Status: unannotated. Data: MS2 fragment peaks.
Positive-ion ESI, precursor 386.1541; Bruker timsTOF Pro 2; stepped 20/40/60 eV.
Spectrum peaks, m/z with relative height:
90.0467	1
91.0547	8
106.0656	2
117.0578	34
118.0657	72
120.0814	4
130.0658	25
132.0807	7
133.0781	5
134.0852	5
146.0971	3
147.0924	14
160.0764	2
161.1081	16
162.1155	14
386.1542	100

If [M+H]+ is correct, the neutral compound is 386.1541 - 1.0073 = 385.1468 Da.
Of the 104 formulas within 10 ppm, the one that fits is C20H23N3O3S (+2.1 ppm, RDBE 11).
Explained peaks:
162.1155 C10H14N2+, loss of C10H10NO3S
161.1081 C10H13N2+, loss of C10H11NO3S
147.0924 C9H11N2+, loss of C11H13NO3S
130.0658 C9H8N+, loss of C11H16N2O3S
118.0657 C8H8N+, loss of C12H16N2O3S
117.0578 C8H7N+, loss of C12H17N2O3S
91.0547 C7H7+, loss of C13H17N3O3S; benzyl/tropylium
Fragment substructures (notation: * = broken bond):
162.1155 *N1CCN(C)Cc2ccccc21
161.1081 *N1CCN(C)Cc2ccccc21
147.0924 *N1CCN(*)c2ccccc2C1
130.0658 *CN(C)Cc1ccccc1*
The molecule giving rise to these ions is c1(S(=O)(=O)N2CCN(C)Cc3ccccc32)ccc2c(c1)C(C)(C)C(=O)N2 (C20H23N3O3S).
